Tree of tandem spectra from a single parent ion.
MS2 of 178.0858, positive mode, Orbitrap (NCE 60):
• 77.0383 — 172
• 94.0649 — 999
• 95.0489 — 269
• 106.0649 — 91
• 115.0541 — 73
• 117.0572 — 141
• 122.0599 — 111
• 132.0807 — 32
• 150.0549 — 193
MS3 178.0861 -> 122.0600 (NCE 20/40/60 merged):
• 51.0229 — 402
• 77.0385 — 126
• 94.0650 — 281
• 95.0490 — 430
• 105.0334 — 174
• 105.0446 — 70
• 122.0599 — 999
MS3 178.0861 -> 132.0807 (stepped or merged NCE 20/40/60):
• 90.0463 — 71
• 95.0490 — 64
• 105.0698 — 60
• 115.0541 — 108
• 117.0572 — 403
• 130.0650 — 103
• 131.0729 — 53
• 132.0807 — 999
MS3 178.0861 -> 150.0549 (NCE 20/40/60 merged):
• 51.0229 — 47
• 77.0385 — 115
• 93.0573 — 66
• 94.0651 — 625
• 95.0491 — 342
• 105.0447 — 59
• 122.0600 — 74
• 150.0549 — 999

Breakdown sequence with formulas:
C10H12NO2+ -(C3H4O)-> C7H8NO+
C10H12NO2+ -(CH2O2)-> C9H10N+
C10H12NO2+ -(C2H4)-> C8H8NO2+
{"adduct": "[M+H]+", "formula": "C10H11NO2", "name": "1,2,3,4-tetrahydroquinoline-5-carboxylic acid", "smiles": "O=C(O)c1cccc2c1CCCN2"}
